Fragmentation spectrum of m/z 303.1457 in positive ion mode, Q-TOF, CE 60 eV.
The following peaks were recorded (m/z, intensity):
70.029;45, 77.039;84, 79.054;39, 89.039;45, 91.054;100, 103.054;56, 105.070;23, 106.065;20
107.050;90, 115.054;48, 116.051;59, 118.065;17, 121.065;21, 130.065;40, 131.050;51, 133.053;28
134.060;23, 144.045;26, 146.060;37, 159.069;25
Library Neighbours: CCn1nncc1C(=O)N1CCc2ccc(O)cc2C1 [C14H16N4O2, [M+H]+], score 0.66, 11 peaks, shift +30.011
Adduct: [M+H]+
Formula: C15H18N4O3
Fragments: 116.051 C8H6N+, 107.050 C7H7O+, 103.054 C8H7+, 91.054 C7H7+, 77.039 C6H5+
Smiles: C1C(c2cccc(O)c2)OCCN1C(=O)c1cnnn1CC
